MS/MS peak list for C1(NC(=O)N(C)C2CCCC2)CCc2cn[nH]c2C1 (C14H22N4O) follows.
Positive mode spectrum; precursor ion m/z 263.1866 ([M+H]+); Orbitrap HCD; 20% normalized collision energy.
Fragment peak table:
69.0697:2 100.1119:100 121.0759:22 126.0912:5 143.1178:4 164.0818:3 263.1867:7
